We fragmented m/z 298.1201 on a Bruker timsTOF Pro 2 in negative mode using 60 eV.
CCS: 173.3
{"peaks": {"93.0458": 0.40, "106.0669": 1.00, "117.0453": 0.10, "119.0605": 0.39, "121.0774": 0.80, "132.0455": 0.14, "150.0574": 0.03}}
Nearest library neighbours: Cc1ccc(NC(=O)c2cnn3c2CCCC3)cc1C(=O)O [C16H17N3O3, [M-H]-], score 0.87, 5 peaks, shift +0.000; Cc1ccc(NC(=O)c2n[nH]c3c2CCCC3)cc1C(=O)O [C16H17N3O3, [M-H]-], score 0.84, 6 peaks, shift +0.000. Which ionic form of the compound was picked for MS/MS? [M-H]-. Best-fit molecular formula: C16H17N3O3. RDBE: 10. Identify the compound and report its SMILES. Cc1cc(C(=O)O)ccc1NC(=O)c1n[nH]c2c1CCCC2.
